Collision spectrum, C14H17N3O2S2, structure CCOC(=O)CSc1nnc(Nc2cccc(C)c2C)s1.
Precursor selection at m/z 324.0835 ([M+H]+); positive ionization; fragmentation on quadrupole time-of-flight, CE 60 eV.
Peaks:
77.039 47 C6H5+
103.054 42 C8H7+
105.070 100 C8H9+
120.081 54 C8H10N+
130.065 40
145.077 67
146.084 36
164.053 51
CCS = 178.1
